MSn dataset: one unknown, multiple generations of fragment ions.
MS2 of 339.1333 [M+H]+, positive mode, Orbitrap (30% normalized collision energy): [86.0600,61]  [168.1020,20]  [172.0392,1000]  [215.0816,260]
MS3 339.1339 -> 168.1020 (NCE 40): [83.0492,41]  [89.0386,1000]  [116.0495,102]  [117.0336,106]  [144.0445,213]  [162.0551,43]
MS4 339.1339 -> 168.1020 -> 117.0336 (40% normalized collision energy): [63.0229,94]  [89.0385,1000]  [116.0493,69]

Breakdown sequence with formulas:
C19H19N2O4+ -(C10H5NO2)-> C9H14NO2+ -(CH9NO)-> C8H5O+
1. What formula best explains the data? C19H18N2O4
2. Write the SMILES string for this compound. Cc1ccc(C2COCCN2C(=O)c2c[nH]c(=O)c3ccccc23)o1
